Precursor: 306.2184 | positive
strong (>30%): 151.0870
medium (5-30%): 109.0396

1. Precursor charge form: [M+H-H2O]+
2. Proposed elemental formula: C17H29N3O3
3. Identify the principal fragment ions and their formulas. 151.0870 C8H11N2O+; 109.0396 C5H5N2O+
4. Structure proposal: Cc1cc(C(=O)NCC(C)(C)C2(O)CCOCC2)nn1C(C)C
5. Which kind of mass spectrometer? Bruker timsTOF Pro 2
6. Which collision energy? 40 eV
7. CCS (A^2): 178.8
